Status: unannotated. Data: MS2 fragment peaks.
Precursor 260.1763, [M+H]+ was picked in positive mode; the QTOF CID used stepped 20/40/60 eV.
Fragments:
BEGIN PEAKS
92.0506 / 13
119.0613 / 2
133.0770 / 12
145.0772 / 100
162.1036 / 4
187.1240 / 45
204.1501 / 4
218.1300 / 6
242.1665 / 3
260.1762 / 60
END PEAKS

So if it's [M+H]+, the molecule itself is 260.1763 - 1.0073 = 259.1690 Da.
The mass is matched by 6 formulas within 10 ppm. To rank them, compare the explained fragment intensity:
C15H21N3O +2.2 ppm, 100%
C8H18FN9 +8.1 ppm, 91%
C12H22FN3O2 -2.2 ppm, 9%
C13H26NO2P -4.2 ppm, 5%
C14H26ClNO -4.9 ppm, 5%
A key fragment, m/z 242.1665, matches C15H20N3+ derived from C15H21N3O and has no counterpart in C8H18FN9.
Selected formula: C15H21N3O (error +2.2 ppm, RDBE 7).
Fragment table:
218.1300 C12H16N3O+, loss of propene (C3H6)
204.1501 C12H18N3+, loss of C3H4O
187.1240 C12H15N2+, loss of C3H7NO
162.1036 C9H12N3+, loss of C6H10O
145.0772 C9H9N2+, loss of C6H13NO
133.0770 C8H9N2+, loss of C7H13NO
Which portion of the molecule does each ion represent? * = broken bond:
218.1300 *n1c(CCNC(=O)CC)nc2ccccc21
204.1501 *NCCc1nc2ccccc2n1C(C)C
187.1240 *CCc1nc2ccccc2n1C(C)C
162.1036 *NCCc1nc2ccccc2n1*
The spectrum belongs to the C15H21N3O compound CCC(=O)NCCc1nc2ccccc2n1C(C)C.
